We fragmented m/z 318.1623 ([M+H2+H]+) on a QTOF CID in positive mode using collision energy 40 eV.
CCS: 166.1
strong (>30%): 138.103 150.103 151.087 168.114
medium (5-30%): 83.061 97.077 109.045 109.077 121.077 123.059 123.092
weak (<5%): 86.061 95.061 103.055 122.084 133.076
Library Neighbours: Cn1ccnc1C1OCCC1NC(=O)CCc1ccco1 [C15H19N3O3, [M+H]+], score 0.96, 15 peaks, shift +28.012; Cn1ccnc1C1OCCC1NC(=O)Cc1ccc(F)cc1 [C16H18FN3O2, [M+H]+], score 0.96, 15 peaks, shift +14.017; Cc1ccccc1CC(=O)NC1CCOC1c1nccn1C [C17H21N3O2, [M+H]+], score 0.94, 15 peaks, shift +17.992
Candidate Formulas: C14H19F2N3O3 (-0.2 ppm), C11H24Cl2FN5 (+0.3 ppm), C17H21N3OS (-3.7 ppm), C10H15F2N9O (+8.3 ppm), C16H26ClNOS (-9.5 ppm); 36 CHNOPSFCl formulas within 10 ppm
Formula: C17H21N3OS
Fragments: 150.103 C8H12N3+; 138.103 C7H12N3+; 133.076 C8H9N2+; 121.077 C7H9N2+; 109.077 C6H9N2+; 97.077 C5H9N2+; 95.061 C5H7N2+; 83.061 C4H7N2+
Smiles: CCc1ccccc1C(=O)N1CCSCC1c1cnn(C)c1
